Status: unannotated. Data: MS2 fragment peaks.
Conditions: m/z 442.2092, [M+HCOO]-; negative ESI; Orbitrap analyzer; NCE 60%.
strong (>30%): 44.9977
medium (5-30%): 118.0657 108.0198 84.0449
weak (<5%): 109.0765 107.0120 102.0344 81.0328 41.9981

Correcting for [M+HCOO]-, the parent compound comes out at 442.2092 - 44.9982 = 397.2110 Da.
Of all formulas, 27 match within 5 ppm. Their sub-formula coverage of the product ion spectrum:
C19H29F2N5S -0.4 ppm, 100%
C21H27N5O3 -1.0 ppm, 100%
C16H28ClN9O +1.2 ppm, 100%
Coverage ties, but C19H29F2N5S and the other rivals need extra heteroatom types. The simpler C21H27N5O3 is right (-1.0 ppm; RDBE 11).
Fragment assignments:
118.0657 C8H8N-, loss of C14H20N4O5
108.0198 C4H2N3O-, loss of C18H26N2O4
84.0449 C4H6NO-, loss of C18H22N4O4
Observed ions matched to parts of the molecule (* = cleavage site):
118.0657 *CC(N*)c1ccccc1
108.0198 *C(=O)Nc1cnn(*)c1
84.0449 *N1CCCC1=O
The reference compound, O=C(Nc1cnn(CC2CCCO2)c1)NC(CN1CCCC1=O)c1ccccc1, has the formula C21H27N5O3.
